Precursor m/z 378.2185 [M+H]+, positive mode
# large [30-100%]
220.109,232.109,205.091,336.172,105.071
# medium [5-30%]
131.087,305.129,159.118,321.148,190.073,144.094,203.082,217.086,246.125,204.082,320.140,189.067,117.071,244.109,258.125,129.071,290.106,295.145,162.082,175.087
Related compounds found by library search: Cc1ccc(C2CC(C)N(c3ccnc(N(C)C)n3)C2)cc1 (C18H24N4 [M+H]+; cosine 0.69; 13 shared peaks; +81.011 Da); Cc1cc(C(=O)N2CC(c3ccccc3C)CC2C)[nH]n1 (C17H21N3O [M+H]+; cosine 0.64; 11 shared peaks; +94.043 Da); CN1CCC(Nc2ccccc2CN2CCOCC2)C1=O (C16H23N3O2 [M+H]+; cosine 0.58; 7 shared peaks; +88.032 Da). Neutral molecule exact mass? 377.2103. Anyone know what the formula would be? C23H27N3O2. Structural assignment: Cc1ccc(C2CC(C)N(C(=O)c3cc(C(C)C)nc4onc(C)c34)C2)cc1. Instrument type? Bruker timsTOF Pro 2. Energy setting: 40 eV. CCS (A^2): 201.2.
